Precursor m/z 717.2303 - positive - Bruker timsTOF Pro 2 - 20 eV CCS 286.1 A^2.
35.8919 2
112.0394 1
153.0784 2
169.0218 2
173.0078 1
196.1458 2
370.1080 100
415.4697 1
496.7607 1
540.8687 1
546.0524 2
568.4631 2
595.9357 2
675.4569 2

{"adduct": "[2M+Na]+", "neutral_mass": "347.1191", "formula": "C18H21NO4S", "fragments": "370.1080 C18H21NNaO4S+", "groups": "amide; sulfone; benzene ring", "smiles": "CCCS(=O)(=O)CC(=O)Nc1ccc(Oc2ccc(C)cc2)cc1"}
